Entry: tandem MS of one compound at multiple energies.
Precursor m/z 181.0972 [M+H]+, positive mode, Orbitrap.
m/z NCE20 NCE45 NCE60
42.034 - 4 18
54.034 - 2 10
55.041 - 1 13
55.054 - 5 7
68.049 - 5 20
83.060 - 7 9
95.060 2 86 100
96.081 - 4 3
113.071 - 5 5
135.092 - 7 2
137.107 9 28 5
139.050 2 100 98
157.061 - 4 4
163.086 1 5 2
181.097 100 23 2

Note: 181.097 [C9H13N2O2+] is the top peak at low CE, replaced by 95.060 [C5H7N2+] once the energy is high.
FORMULA	C9H12N2O2
SMILES	Cn1nc2c(c1C(=O)O)CCCC2
